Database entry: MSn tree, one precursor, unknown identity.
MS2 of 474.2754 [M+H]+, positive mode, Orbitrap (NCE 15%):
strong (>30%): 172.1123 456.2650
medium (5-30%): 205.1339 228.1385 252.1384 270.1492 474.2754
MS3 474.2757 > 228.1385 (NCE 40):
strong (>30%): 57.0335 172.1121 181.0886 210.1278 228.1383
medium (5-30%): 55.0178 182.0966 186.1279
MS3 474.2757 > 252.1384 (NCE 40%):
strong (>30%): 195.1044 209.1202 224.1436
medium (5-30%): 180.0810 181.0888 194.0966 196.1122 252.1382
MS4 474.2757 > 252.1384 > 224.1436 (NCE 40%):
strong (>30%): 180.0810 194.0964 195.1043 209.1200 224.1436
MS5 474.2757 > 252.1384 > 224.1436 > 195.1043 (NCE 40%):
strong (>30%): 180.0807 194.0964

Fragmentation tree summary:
C29H36N3O3+ -(C14H18N2O2)-> C15H18NO+
C29H36N3O3+ -(C12H18N2O2)-> C17H18NO+ -(CO)-> C16H18N+ -(C2H5)-> C14H13N+
{"formula": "C29H35N3O3", "smiles": "CCc1cccc2c3c([nH]c12)C(CC)(CC(=O)NCC1CC(=O)N(Cc2ccccc2)C1)OCC3"}
